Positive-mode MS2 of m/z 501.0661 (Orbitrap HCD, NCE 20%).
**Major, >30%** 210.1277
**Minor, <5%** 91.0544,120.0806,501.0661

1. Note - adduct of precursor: [M+H]+
2. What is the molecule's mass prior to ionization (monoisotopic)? 500.0597
3. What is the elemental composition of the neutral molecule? C23H21IN2O3
4. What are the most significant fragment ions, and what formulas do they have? 210.1277 C15H16N+, 120.0806 C8H10N+, 91.0544 C7H7+
5. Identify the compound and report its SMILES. O=C(O)c1cc(I)ccc1NC(=O)C(Cc1ccccc1)NCc1ccccc1
